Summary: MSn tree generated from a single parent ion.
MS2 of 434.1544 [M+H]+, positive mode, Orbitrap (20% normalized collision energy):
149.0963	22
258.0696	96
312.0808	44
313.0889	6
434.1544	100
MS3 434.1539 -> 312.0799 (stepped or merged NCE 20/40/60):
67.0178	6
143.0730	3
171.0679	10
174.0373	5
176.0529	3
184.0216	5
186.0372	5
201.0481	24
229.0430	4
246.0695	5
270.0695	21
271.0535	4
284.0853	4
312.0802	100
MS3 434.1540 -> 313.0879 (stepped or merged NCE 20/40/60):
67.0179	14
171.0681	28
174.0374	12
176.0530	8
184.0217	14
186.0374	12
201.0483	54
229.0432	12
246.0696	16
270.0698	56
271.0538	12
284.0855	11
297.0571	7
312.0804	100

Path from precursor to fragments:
C24H24N3O3S+ -(C8H10O)-> C16H14N3O2S+
1. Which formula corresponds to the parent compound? C24H23N3O3S
2. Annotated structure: Cc1ccc(C)cc1OC(C)C(=O)Nc1ccc(-c2csc3nc(C)cc(=O)n23)cc1
